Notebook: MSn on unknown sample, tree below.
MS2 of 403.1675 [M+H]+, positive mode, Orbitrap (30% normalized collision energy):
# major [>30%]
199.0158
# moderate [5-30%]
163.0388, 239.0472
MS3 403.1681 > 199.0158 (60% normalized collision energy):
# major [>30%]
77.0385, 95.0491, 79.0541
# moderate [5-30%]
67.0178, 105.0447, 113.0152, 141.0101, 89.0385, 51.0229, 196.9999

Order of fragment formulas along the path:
C23H28ClO4+ -(C14H20O)-> C9H8ClO3+
Give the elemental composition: C23H27ClO4. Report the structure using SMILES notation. CC(C=CC1(C)C(C)C=CC(=O)C1C)=CCc1c(O)c(Cl)c(C)c(C=O)c1O. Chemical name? Ilicicolin E. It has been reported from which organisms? Neonectria ditissima.
